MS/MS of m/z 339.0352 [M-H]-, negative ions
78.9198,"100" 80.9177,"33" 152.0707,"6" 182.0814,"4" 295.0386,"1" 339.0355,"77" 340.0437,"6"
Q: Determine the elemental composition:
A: C14H17BrN2O3
Q: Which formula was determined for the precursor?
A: C14H16BrN2O3-
Q: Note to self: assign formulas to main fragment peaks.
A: 182.0814 C9H12NO3-, 152.0707 C8H10NO2-, 78.9198 Br-
Q: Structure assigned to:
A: 3-[1-(3-bromopyridine-4-carbonyl)piperidin-2-yl]propanoic acid
Q: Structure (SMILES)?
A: O=C(O)CCC1CCCCN1C(=O)c1ccncc1Br
Q: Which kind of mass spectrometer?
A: Bruker timsTOF Pro 2
Q: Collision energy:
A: stepped 20/40/60 eV
Q: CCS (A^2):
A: 167.5
